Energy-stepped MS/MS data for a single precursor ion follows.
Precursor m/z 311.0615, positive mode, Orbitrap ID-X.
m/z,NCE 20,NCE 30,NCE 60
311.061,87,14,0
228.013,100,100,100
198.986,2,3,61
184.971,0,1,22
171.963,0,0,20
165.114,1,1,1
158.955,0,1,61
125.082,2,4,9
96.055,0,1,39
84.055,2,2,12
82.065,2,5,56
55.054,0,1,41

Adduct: [M+H]+
Formula: C11H15BrN6
Smiles: Cn1ncnc1CN1CC(Cn2cc(Br)cn2)C1
